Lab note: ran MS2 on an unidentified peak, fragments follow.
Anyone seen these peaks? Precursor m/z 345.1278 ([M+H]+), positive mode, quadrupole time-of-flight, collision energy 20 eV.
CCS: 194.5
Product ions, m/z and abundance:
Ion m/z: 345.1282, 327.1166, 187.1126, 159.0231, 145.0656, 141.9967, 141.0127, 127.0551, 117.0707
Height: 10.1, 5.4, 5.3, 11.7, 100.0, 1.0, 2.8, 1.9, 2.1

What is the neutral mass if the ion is [M+H]+? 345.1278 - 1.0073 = 344.1205 Da.
Accurate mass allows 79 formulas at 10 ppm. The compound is C18H20N2O3S (+3.1 ppm, 10 rings plus double bonds).
Assigned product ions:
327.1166 C18H19N2O2S+, loss of water (H2O)
187.1126 C13H15O+, loss of C5H6N2O2S
145.0656 C10H9O+, loss of C8H12N2O2S
Fragment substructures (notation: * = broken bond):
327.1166 *C(=O)c1csc(CNC(=O)C2CC2c2ccc(C(C)C)cc2)n1
187.1126 *C(=O)C1CC1c1ccc(C(C)C)cc1
145.0656 *C(=O)C1CC1c1ccc(*)cc1
Structure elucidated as CC(C)c1ccc(C2CC2C(=O)NCc2nc(C(=O)O)cs2)cc1; its formula is C18H20N2O3S.
